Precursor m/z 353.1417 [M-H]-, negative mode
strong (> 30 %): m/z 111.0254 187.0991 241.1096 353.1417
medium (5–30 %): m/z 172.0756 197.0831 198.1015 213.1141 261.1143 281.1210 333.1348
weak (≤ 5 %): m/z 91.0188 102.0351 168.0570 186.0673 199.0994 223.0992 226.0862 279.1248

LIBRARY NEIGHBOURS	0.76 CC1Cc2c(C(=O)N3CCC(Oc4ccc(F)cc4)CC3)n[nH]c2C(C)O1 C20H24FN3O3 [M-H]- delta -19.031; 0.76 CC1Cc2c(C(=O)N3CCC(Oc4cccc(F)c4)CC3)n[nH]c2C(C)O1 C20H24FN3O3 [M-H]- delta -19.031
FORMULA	C19H19FN4O2
NEUTRAL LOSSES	FH (hydrogen fluoride) to 333.1348
RDBE	12
SMILES	CCc1nc(-c2ccccc2NC(=O)C(C)Oc2ccccc2F)n[nH]1
NAME	N-[2-(3-ethyl-1H-1,2,4-triazol-5-yl)phenyl]-2-(2-fluorophenoxy)propanamide
INSTRUMENT	Bruker timsTOF Pro 2
COLLISION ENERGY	20/40/60 eV combined
CCS	186.5
